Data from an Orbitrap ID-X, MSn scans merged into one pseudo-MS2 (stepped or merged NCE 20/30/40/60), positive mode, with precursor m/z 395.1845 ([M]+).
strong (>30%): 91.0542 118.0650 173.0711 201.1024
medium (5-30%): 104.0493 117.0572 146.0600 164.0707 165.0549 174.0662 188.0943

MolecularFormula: C22H25N3O4
Top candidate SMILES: COc1ccc(C(=O)N2CCN(c3ccc4c(c3)CCC(=O)N4)CC2)cc1OC
Title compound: vesnarinone
